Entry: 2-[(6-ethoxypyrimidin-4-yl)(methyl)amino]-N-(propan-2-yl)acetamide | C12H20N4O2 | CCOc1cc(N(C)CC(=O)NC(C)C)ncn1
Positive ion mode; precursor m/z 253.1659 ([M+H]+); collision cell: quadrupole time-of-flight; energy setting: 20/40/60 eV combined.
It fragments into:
**High [>30%]** 138.067 / 166.062 / 253.166
**Mid [5-30%]** 68.013 / 95.025 / 124.051 / 166.098 / 225.135
**Low [<5%]** 79.029 / 82.029 / 111.056 / 194.093
